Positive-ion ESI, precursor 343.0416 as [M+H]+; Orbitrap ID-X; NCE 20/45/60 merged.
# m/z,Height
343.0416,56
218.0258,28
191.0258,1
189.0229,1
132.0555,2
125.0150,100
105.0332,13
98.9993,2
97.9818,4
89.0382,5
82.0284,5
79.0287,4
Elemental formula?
C16H11ClN4OS
Annotated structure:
Clc1cccc(CSc2nnc3ccc(-c4ccco4)nn23)c1
